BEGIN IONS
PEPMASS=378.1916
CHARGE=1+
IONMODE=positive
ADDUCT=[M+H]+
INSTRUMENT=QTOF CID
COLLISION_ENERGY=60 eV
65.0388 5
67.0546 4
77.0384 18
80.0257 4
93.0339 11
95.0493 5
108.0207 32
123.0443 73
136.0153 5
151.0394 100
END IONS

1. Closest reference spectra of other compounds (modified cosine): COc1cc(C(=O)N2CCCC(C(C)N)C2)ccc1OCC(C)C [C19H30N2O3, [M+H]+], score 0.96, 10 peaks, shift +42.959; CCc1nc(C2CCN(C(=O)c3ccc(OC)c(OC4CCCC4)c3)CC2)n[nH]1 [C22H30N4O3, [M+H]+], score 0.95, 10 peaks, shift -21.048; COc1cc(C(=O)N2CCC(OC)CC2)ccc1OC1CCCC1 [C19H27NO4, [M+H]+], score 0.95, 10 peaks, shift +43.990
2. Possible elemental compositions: C11H29FN5O6P (+1.0 ppm), C20H27NO6 (+1.3 ppm), C15H28ClF4N3O (-3.7 ppm), C12H30Cl2FN7O (-7.9 ppm), C15H31ClF3N3S (-9.6 ppm); 59 CHNOPSFCl formulas within 10 ppm
3. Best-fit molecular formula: C20H27NO6
4. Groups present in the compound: carboxylic acid, amide, methoxy, benzene ring
5. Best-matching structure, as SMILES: COc1cc(C(=O)N(CC(=O)O)C2CCOCC2)ccc1OC1CCCC1
